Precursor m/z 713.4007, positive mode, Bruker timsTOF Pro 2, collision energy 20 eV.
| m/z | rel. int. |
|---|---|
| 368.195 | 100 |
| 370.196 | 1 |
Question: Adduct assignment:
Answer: [2M+Na]+
Question: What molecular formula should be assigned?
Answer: C19H27N3O3
